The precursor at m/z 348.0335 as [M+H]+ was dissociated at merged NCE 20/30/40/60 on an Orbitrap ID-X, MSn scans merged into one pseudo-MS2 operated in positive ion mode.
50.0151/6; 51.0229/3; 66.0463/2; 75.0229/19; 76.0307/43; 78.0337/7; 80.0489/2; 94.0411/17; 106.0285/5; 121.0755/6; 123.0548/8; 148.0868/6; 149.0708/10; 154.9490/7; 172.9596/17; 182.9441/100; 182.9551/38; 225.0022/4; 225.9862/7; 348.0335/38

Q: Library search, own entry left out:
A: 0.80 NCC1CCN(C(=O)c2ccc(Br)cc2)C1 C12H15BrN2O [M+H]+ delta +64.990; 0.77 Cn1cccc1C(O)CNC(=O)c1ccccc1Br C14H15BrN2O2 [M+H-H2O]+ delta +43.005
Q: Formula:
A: C15H14BrN3O2
Q: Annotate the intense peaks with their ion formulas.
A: 225.9862 C9H9BrNO+; 182.9441 C7H4BrO+; 154.9490 C6H4Br+; 149.0708 C8H9N2O+; 123.0548 C6H7N2O+; 78.0337 C5H4N+; 76.0307 C6H4+; 75.0229 C6H3+
Q: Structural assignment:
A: O=C(NCCNC(=O)c1ccccc1Br)c1ccncc1
